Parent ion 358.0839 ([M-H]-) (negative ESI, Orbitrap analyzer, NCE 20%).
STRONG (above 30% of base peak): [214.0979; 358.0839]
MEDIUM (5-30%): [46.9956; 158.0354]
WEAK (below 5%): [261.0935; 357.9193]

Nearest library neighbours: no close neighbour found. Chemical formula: C15H16F3N3O2S. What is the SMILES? c1cc(-c2noc(C(F)(F)F)n2)ccc1NC(=O)C(C)(C)CSC.
